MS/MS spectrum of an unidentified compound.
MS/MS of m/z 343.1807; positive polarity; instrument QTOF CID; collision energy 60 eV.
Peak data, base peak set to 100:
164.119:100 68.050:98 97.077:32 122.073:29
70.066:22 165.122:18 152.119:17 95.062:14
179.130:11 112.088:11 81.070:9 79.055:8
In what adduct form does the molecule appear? [M+H]+. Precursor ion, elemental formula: C15H27N4O3S+. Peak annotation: 179.130 C9H15N4+, 164.119 C9H14N3+, 152.119 C8H14N3+, 122.073 C6H8N3+, 112.088 C5H10N3+, 95.062 C5H7N2+, 70.066 C4H8N+, 68.050 C4H6N+. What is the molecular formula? C15H26N4O3S. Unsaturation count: 5. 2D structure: CC(C)c1nc2n(n1)CCCC2NS(=O)(=O)CC1CCOCC1.
